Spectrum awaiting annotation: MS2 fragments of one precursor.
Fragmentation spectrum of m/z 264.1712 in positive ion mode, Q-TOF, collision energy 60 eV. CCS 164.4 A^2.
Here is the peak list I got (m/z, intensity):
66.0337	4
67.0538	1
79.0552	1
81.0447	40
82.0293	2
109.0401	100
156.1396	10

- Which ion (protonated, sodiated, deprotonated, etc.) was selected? [M+H]+
- Deduce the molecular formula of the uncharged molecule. C14H21N3O2
- Deduced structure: O=C(c1c[nH]c(C)n1)N1CCC2(CCOCC2)CC1
